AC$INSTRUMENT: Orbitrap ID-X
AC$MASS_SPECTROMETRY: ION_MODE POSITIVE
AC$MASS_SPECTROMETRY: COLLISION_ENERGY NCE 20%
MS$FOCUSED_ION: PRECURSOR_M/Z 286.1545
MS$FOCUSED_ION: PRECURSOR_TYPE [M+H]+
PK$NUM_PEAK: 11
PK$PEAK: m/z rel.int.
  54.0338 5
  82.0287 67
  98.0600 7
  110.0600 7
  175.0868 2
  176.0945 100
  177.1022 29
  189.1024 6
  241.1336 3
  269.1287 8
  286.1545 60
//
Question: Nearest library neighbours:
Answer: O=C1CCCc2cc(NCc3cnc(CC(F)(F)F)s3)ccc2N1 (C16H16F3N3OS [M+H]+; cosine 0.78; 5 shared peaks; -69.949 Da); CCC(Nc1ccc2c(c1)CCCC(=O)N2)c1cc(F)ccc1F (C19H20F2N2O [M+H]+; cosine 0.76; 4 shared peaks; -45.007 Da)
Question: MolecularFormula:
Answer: C16H19N3O2
Question: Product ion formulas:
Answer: 177.1022 C10H13N2O+, 176.0945 C10H12N2O+, 82.0287 C4H4NO+
Question: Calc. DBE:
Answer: 9
Question: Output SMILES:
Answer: CCc1nocc1CNc1ccc2c(c1)CCCC(=O)N2
Question: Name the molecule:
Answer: 7-{[(3-ethyl-1,2-oxazol-4-yl)methyl]amino}-2,3,4,5-tetrahydro-1H-1-benzazepin-2-one
